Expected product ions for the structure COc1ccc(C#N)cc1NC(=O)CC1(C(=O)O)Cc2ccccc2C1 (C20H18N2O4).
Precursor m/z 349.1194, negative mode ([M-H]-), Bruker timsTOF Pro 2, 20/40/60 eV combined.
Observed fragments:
129.070 ... 24 "C10H9-"
132.033 ... 1000 "C7H4N2O-"
147.056 ... 258 "C8H7N2O-"
157.066 ... 183 "C11H9O-"
159.020 ... 49 "C8H3N2O2-"
201.056 ... 381 "C12H9O3-"
273.102 ... 51 "C18H13N2O-"
331.108 ... 21 "C20H15N2O3-"
349.119 ... 203 "C20H17N2O4-"
CCS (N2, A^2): 196.0
